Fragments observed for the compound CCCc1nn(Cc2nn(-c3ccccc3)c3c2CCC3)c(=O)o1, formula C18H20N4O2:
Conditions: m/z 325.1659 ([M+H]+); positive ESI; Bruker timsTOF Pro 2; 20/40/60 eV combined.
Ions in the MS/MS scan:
abundant:
197.108; 325.167
less abundant:
77.039; 117.058; 130.066; 156.082; 168.074; 169.079; 170.095; 182.085; 183.092; 212.119; 281.177
low abundance:
104.051; 155.066
Collision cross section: 181.6
